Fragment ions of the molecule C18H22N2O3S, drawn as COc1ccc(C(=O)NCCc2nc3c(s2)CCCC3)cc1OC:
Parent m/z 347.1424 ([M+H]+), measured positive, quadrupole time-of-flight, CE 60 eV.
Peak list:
strong (>30%): 77.0394 [C6H5+] 79.0549 [C6H7+] 94.0421 [C6H6O+] 122.0366 [C7H6O2+] 137.0602 [C8H9O2+] 138.0377 [C7H8NS+] 165.0551 [C9H9O3+] 166.0684 [C9H12NS+]
medium (5-30%): 66.0472 92.0264 [C6H4O+] 107.0134 109.0654 [C7H9O+] 113.0420 121.0288 [C7H5O2+]
weak (<5%): 81.0708 [C6H9+] 105.0343 [C7H5O+]
Collision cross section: 188.7
